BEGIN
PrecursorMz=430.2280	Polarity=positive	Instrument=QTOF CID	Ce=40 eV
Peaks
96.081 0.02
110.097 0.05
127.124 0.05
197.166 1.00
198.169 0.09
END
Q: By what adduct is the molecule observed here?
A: [M+H]+
Q: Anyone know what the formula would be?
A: C22H31N5O2S
Q: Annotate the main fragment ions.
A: 197.166 C11H21N2O+, 127.124 C7H15N2+, 110.097 C7H12N+
Q: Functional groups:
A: amide; tertiary amine; benzene ring; piperidine
Q: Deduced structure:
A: CCc1ccc(NC(=O)c2nnc(CN3CCCC(CNC(=O)C(C)C)C3)s2)cc1
